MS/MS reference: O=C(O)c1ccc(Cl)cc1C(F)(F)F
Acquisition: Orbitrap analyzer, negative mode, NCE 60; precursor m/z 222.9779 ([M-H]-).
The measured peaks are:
178.987 = 66 / 143.011 = 73 / 92.995 = 100
